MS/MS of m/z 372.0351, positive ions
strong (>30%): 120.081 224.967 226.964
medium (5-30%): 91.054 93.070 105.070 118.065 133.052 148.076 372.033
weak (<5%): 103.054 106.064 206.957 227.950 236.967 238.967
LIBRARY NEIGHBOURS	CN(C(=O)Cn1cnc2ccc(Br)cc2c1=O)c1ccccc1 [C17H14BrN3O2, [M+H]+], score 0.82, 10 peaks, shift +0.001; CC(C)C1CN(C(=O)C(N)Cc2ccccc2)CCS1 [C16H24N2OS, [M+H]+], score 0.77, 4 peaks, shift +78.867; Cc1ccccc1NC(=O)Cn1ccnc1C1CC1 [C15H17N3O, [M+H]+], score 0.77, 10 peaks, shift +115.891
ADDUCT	[M+H]+
NEUTRAL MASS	371.0269
FORMULA	C17H14BrN3O2
FRAGMENTS	236.967 C9H6BrN2O+, 224.967 C8H6BrN2O+, 148.076 C9H10NO+, 133.052 C8H7NO+, 120.081 C8H10N+, 118.065 C8H8N+, 93.070 C7H9+, 91.054 C7H7+
RDBE	12
SMILES	Cc1ccccc1NC(=O)Cn1cnc2ccc(Br)cc2c1=O
INSTRUMENT	Bruker timsTOF Pro 2
COLLISION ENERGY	40 eV
CCS	180.2
